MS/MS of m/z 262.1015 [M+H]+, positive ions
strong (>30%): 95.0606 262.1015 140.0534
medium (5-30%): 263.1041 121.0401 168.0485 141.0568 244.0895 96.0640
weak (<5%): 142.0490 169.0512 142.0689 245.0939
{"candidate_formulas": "C5H17ClFN7S (+1.4 ppm), C13H15N3OS (+2.5 ppm), C12H17ClFNO2 (+4.0 ppm), C11H17FNO3P (+4.7 ppm); 24 CHNOPSFCl formulas within 10 ppm", "formula": "C13H15N3OS", "fragments": "244.0895 C13H14N3S+, 168.0485 C8H10NOS+, 140.0534 C7H10NS+, 121.0401 C6H5N2O+, 95.0606 C5H7N2+", "neutral_losses": "H2O (water) to 244.0895", "rdbe": "8", "smiles": "N(C(=O)Cc1csc(C(C)C)n1)c1cccnc1", "instrument": "Bruker timsTOF Pro 2", "collision_energy": "20 eV", "ccs": "163.1"}
